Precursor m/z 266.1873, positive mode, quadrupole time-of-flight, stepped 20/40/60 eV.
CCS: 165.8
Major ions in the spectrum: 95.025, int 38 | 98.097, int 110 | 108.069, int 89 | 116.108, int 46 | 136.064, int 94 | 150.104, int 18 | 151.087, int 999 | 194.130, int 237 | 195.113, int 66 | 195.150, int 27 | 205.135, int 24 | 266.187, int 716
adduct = [M+H]+
formula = C14H23N3O2
groups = amide, morpholine, pyrazole
smiles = CC1(C)CN(C(=O)c2cc(C(C)(C)C)n[nH]2)CCO1
name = 4-(3-tert-butyl-1H-pyrazole-5-carbonyl)-2,2-dimethylmorpholine
